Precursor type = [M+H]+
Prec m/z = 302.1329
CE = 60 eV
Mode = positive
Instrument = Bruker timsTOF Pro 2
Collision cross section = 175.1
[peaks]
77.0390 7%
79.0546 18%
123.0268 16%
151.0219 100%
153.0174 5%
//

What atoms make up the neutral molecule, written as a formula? C16H19N3OS. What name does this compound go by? 1-{4H,5H,6H-cyclopenta[b]thiophene-2-carbonyl}-3-(1H-imidazol-1-yl)piperidine. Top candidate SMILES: O=C(c1cc2c(s1)CCC2)N1CCCC(n2ccnc2)C1.
